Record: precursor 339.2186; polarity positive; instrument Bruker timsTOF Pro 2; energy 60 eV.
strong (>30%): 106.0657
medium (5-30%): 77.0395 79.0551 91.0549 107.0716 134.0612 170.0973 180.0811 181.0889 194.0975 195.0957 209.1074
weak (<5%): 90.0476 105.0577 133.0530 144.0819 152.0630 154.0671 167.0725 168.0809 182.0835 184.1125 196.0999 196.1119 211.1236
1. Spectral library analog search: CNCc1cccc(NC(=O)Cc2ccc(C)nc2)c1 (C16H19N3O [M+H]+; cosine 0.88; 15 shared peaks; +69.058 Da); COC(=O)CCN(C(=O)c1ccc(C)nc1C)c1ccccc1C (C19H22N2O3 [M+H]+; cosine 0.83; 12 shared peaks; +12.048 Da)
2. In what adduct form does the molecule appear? [M+H]+
3. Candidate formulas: C20H26N4O (+2.0 ppm), C16H31FO6 (+2.5 ppm), C20H34S2 (+3.3 ppm), C15H26F4N4 (+5.8 ppm); 25 CHNOPSFCl formulas within 10 ppm
4. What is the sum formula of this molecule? C20H26N4O
5. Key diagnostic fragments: 91.0549 = benzyl/tropylium, 77.0395 = phenyl
6. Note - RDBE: 10
7. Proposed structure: Cc1ccc(CC(=O)Nc2cccc(CN3CCN(C)CC3)c2)cn1
